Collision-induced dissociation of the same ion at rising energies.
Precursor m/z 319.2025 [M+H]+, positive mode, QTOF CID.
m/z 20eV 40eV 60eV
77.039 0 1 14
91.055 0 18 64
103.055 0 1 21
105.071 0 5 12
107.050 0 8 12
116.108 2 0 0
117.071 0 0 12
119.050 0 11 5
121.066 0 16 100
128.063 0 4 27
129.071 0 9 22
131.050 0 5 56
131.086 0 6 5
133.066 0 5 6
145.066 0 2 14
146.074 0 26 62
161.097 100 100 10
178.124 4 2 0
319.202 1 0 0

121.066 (C8H9O+) becomes the base peak at high energy, while 161.097 (C11H13O+) holds that role at low energy.
Q: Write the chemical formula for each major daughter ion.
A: 161.097 C11H13O+, 146.074 C10H10O+, 145.066 C10H9O+, 131.050 C9H7O+, 129.071 C10H9+, 128.063 C10H8+, 121.066 C8H9O+, 119.050 C8H7O+
Q: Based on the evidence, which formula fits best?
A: C18H26N2O3
Q: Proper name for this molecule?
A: 3-[cyclopropyl(4-methoxyphenyl)methyl]-1-[(oxan-3-yl)methyl]urea
Q: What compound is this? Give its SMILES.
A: COc1ccc(C(NC(=O)NCC2CCCOC2)C2CC2)cc1
